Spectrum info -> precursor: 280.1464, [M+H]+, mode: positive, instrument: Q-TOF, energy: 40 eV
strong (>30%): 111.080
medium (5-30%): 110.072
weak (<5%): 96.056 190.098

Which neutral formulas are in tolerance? C14H18FN3O2 (+2.9 ppm), C12H23FNO3P (-3.0 ppm), C11H22FN3O2S (-9.1 ppm); 14 CHNOPSFCl formulas within 10 ppm
Elemental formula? C14H18FN3O2
Deduce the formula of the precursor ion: C14H19FN3O2+
Major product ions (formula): 110.072 C5H8N3+; 96.056 C4H6N3+
Q: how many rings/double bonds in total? 7
SMILES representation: Cc1nnc(COc2ccc(F)cc2OC(C)C)n1C
